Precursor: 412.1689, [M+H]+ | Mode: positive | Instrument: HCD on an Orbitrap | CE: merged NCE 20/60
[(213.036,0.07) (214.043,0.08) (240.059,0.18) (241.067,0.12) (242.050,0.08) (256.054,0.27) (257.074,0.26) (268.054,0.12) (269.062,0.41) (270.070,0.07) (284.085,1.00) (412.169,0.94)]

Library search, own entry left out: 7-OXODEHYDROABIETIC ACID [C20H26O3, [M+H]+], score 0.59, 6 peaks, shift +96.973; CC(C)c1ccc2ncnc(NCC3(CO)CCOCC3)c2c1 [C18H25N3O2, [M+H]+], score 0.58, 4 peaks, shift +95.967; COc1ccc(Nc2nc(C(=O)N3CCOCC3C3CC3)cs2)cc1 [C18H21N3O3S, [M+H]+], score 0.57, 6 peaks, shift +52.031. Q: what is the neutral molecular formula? C22H25N3O3S. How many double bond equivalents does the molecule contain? 12. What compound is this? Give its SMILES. c1nc(N2CCOCC3(CCOCC3)C2)c2c(-c3ccc(OC)cc3)csc2n1.
